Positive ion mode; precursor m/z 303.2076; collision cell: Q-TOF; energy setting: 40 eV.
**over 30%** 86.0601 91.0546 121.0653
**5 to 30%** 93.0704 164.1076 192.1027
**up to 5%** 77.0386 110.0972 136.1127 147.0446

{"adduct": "[M+H]+", "precursor_ion": "C18H27N2O2+", "diagnostic_ions": "91.0546 = benzyl/tropylium", "formula": "C18H26N2O2", "rdbe": "7", "groups": "amide, tertiary amine, benzene ring, piperidine", "smiles": "C=CC1CCN(Cc2ccccc2OCC(=O)N(C)C)CC1"}
